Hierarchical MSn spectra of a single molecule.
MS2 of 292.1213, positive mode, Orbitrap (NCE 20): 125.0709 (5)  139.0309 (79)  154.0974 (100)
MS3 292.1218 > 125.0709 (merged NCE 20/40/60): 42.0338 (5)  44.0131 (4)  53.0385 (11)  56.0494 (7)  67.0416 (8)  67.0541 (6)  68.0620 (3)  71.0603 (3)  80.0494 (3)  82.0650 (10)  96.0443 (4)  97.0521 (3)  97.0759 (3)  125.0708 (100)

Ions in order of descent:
C15H19ClN3O+ -(C9H10ClN)-> C6H9N2O+
ADDUCT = [M+H]+
FORMULA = C15H18ClN3O
SMILES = N1(C(C)c2ccc(Cl)cc2)CCc2c(n(C)[nH]c2=O)C1
